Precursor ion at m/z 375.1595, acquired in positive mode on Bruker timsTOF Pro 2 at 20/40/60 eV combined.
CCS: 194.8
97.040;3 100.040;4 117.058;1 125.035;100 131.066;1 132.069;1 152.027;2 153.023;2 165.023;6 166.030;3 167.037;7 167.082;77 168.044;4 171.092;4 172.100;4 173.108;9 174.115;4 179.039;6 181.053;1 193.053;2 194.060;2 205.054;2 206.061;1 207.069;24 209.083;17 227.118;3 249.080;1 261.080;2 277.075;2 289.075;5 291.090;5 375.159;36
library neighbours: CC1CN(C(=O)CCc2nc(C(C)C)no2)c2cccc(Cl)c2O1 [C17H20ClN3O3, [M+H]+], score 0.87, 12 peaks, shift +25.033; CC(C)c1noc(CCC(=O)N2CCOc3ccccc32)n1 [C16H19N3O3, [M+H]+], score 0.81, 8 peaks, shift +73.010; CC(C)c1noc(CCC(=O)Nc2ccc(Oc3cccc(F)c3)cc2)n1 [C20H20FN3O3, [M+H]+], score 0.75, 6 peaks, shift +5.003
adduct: [M+H]+
candidate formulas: C15H16F2N10 (-1.4 ppm), C19H23ClN4O2 (+3.4 ppm), C22H19FN4O (-5.5 ppm), C16H29ClF2O3S (+7.5 ppm), C21H26O4S (-7.9 ppm); 100 CHNOPSFCl formulas within 10 ppm
formula: C19H23ClN4O2
rdbe: 10
smiles: CC(C)c1noc(CCC(=O)N2CCN(C3CC3)c3ccc(Cl)cc32)n1
